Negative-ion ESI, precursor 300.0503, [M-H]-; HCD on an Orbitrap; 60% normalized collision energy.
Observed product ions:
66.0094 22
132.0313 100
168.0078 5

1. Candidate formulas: C10H12ClN5O4 (-0.7 ppm), C10H20ClNO3S2 (+0.9 ppm), C16H12FNO2S (+1.0 ppm), C9H20NO4PS2 (+1.5 ppm), C13H10F3NO4 (+4.6 ppm); 23 CHNOPSFCl formulas within 5 ppm
2. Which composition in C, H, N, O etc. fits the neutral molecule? C10H12ClN5O4
3. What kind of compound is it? Nucleosides, nucleotides, and analogues > Purine nucleosides
4. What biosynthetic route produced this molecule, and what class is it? Carbohydrates; Nucleosides
5. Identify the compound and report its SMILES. Nc1nc(Cl)nc2c1ncn2C1OC(CO)C(O)C1O
6. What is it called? 2-Chloroadenosine
